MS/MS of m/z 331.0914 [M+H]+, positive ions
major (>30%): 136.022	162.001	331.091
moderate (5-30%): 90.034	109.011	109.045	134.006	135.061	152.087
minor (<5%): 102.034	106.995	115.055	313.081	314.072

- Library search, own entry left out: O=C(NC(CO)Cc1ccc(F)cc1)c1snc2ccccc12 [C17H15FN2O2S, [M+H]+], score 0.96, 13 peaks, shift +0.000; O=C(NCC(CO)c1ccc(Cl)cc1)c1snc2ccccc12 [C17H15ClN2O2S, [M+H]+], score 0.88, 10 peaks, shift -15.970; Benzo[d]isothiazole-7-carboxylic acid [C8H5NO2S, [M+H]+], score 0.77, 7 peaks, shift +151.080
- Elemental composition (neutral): C17H15FN2O2S
- Elemental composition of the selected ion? C17H16FN2O2S+
- Label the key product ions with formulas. 162.001 C8H4NOS+, 152.087 C9H11FN+, 136.022 C7H6NS+, 134.006 C7H4NS+, 109.045 C7H6F+
- What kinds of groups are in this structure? amide; alcohol; benzene ring; aryl fluoride
- Elucidated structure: O=C(NC(CO)Cc1cccc(F)c1)c1snc2ccccc12
- MS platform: Bruker timsTOF Pro 2
- CE: stepped 20/40/60 eV
- CCS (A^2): 173.3
